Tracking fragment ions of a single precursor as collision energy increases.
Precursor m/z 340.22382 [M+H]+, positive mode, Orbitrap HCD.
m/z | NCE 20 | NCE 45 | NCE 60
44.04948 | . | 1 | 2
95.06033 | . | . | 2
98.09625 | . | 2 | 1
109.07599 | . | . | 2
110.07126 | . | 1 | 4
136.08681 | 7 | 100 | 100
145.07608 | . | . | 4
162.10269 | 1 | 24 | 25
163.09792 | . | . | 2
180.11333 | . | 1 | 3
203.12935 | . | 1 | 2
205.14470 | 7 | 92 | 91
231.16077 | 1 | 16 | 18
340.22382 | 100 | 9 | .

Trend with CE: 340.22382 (C18H26N7+) dominant early, 136.08681 (C7H10N3+) dominant late.
1. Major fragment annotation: 231.16077 C13H19N4+; 205.14470 C11H17N4+; 162.10269 C9H12N3+; 136.08681 C7H10N3+
2. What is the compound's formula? C18H25N7
3. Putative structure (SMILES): Cc1ccc(N2CCN(c3nc(C)cc(N4CCCC4)n3)CC2)nn1
